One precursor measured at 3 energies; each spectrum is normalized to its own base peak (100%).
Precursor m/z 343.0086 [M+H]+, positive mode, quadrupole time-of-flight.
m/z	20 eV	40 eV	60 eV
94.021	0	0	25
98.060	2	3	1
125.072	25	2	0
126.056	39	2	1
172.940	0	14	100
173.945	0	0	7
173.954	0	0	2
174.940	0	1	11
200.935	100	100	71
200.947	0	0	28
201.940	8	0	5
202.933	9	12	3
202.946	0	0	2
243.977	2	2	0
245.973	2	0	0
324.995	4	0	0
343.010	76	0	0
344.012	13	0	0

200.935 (C7H3BrFO+) rules the low-energy spectrum, and 172.940 (C6H3BrF+) rules the high-energy one.
FRAGMENTS	200.935 C7H3BrFO+; 172.940 C6H3BrF+; 94.021 C6H3F+
FORMULA	C13H12BrFN2O3
NAME	5-bromo-N-[2-(2,5-dioxopyrrolidin-1-yl)ethyl]-2-fluorobenzamide
SMILES	c1cc(Br)cc(C(=O)NCCN2C(=O)CCC2=O)c1F
